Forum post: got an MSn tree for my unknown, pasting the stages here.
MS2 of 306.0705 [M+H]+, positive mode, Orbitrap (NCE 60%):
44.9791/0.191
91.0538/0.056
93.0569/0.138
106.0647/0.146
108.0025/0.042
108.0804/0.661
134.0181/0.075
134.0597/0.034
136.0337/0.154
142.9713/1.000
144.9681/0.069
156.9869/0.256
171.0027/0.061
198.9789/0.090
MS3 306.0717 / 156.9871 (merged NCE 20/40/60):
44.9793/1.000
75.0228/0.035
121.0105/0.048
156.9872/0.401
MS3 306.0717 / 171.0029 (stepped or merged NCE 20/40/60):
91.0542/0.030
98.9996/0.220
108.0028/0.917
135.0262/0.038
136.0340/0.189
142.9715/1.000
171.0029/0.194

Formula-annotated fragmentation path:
C16H17ClNOS+, minus C9H11NO gives C7H6ClS+
C16H17ClNOS+, minus C8H9NO gives C8H8ClS+
{"formula": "C16H16ClNOS", "smiles": "Cc1ccc(NC(=O)CCSc2ccc(Cl)cc2)cc1"}
